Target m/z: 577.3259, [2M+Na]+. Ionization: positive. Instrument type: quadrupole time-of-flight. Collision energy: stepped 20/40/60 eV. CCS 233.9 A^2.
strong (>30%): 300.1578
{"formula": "C16H23NO3", "precursor_ion": "C32H46N2NaO6+"}
